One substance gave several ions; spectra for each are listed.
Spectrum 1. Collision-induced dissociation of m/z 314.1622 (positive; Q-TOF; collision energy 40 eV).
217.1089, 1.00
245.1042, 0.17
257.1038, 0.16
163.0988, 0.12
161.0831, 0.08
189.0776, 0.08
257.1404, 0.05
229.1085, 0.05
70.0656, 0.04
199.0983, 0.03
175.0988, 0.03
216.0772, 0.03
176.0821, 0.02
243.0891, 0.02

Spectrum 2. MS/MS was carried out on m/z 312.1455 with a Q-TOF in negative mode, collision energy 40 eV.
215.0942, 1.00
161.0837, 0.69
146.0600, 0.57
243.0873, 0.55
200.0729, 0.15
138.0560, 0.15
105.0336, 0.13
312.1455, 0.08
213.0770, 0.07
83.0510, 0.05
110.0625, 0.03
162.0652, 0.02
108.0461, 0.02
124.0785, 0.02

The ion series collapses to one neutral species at 313.1549 from 314.1622 as [M+H]+, 313.1528 from 312.1455 as [M-H]-.
1. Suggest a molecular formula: C16H19N5O2
2. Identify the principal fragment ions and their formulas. from the [M-H]- precursor, 243.0873 C12H11N4O2-; 215.0942 C11H11N4O-; 161.0837 C8H9N4-; 138.0560 C7H8NO2-; 105.0336 C7H5O-
3. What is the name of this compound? 1-cyclopropyl-N-{1,3-dimethyl-1H-pyrazolo[3,4-b]pyridin-5-yl}-5-oxopyrrolidine-3-carboxamide
4. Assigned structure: Cc1nn(C)c2ncc(NC(=O)C3CC(=O)N(C4CC4)C3)cc12
